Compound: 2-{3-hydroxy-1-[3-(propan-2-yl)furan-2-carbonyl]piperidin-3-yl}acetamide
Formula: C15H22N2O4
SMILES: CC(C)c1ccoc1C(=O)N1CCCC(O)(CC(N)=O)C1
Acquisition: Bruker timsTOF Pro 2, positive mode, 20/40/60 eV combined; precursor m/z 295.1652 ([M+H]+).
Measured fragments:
**large [30-100%]** 137.0601; 260.1285; 277.1551
**medium [5-30%]** 91.0547; 109.0290; 109.0652; 232.1336; 295.1657
CCS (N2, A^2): 167.9
